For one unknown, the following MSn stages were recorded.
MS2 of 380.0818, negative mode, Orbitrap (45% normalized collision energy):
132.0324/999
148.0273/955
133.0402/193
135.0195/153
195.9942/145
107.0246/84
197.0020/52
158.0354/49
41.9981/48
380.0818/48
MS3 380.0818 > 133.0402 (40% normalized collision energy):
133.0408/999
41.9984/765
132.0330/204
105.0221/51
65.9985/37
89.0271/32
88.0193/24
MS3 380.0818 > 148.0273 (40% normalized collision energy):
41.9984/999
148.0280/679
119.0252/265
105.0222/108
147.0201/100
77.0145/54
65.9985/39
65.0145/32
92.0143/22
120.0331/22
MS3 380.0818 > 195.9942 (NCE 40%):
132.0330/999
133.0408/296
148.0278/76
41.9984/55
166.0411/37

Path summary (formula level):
C18H14N5O3S- -(C11H9N3O2S)-> C7H5N2O-
- Ion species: [M-H]-
- Molecular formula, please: C18H15N5O3S
- Propose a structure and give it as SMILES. O=c1[nH]c2ccc(S(=O)(=O)N3Cc4cnn(-c5ccccc5)c4C3)cc2[nH]1
